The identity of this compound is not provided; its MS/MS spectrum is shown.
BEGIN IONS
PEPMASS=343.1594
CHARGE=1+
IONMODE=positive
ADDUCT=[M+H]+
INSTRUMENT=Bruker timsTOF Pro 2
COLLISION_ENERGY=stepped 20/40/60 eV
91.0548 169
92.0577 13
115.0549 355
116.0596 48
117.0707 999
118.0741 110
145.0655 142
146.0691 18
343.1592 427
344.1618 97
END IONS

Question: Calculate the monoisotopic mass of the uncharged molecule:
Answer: 342.1514
Question: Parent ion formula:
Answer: C18H23N4OS+
Question: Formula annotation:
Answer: C18H22N4OS
Question: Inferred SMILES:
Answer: c1ccccc1C1(C(=O)N2CCCN(c3nc(C)ns3)CC2)CC1
